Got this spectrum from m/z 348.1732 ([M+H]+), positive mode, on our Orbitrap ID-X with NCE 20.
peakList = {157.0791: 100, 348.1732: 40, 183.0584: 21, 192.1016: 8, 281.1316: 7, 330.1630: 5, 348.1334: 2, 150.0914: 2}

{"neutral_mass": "347.1667", "formula": "C18H25N3O2S", "fragments": "330.1630 C18H24N3OS+, 281.1316 C14H21N2O2S+, 192.1016 C11H14NO2+, 183.0584 C8H11N2OS+, 157.0791 C7H13N2S+", "name": "N-(4-tert-butyl-1,3-thiazol-2-yl)-2-[4-(1H-pyrrol-1-yl)tetrahydro-2H-pyran-4-yl]acetamide", "smiles": "CC(C)(C)c1csc(NC(=O)CC2(n3cccc3)CCOCC2)n1"}
